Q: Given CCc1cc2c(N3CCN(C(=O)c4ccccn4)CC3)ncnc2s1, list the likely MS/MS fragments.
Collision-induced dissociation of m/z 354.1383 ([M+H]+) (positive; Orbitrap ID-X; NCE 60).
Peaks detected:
78.034 | 0.11
96.044 | 1.00
105.045 | 0.19
124.039 | 0.21
145.076 | 0.16
149.071 | 0.14
191.051 | 0.23
206.074 | 0.30
